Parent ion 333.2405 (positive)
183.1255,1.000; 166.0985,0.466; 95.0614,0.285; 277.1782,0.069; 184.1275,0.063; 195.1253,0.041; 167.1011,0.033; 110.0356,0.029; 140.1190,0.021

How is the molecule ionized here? [M+H]+
Formula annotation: C17H28N6O
Annotated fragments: 277.1782 C13H21N6O+, 195.1253 C9H15N4O+, 183.1255 C8H15N4O+, 166.0985 C8H12N3O+, 95.0614 C5H7N2+
Structure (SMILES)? Cc1n[nH]cc1CNC(=O)Nc1cc(C(C)(C)C)nn1C(C)(C)C
What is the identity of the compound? 1-(1,3-di-tert-butyl-1H-pyrazol-5-yl)-3-[(3-methyl-1H-pyrazol-4-yl)methyl]urea
MS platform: Bruker timsTOF Pro 2
Collision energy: 20/40/60 eV combined
Collision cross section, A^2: 187.7
